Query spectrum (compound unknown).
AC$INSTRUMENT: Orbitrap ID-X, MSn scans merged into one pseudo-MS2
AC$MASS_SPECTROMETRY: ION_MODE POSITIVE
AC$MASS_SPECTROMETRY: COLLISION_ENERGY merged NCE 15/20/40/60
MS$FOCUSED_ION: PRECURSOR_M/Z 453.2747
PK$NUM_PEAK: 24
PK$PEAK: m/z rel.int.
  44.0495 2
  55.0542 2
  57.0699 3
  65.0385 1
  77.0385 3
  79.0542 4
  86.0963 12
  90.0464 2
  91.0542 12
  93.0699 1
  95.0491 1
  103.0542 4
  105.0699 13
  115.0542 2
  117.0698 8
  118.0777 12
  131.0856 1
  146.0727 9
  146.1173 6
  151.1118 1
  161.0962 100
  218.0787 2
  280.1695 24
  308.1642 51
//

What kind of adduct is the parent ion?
[M+H]+
Uncharged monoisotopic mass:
452.2675
Any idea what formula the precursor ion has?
C27H37N2O4+
Top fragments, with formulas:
308.1642 C20H22NO2+, 280.1695 C19H22NO+, 161.0962 C11H13O+, 105.0699 C8H9+, 86.0963 C5H12N+
Formula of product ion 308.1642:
C20H22NO2+
What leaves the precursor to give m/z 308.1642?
C7H15NO2
Substructure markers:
91.0542 = benzyl/tropylium; 86.0963 = leucine/isoleucine immonium
Which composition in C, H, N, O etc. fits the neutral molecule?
C27H36N2O4
Rings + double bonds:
11
Functional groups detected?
ester; amide; methoxy; benzene ring
Structure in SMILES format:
COC(=O)C(CC(C)C)NC(=O)C(Cc1ccccc1)NC(=O)c1ccc(C(C)(C)C)cc1
